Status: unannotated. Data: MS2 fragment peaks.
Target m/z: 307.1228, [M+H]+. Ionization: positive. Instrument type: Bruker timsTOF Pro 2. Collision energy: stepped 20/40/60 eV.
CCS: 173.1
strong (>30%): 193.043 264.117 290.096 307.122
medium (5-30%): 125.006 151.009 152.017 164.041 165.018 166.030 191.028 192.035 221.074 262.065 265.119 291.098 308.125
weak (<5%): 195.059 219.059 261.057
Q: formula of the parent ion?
C14H19N4O2S+
Main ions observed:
290.096 C14H16N3O2S+; 264.117 C13H18N3OS+; 193.043 C9H9N2OS+
Ion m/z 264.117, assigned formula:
C13H18N3OS+
Formula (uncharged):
C14H18N4O2S
What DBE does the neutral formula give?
8
Detected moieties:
aniline nitrogen, urea, benzene ring, piperazine, thiazole
Q: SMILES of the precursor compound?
CCOc1ccc2nc(N3CCN(C(N)=O)CC3)sc2c1
